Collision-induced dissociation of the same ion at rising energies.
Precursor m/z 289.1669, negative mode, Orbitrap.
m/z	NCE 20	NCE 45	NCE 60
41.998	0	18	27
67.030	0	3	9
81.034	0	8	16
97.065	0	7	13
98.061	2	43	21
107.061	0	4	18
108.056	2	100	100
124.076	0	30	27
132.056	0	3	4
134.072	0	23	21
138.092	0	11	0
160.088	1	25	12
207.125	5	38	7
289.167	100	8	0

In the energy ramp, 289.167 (C15H21N4O2-) starts as the base peak and 108.056 (C5H6N3-) ends as it.
Adduct	[M-H]-
Formula	C15H22N4O2
Smiles	Cc1nccc(NC2COCCC2NC(=O)C2CC2C)n1
Name	2-methyl-N-[(3S,4S)-3-[(2-methylpyrimidin-4-yl)amino]oxan-4-yl]cyclopropane-1-carboxamide
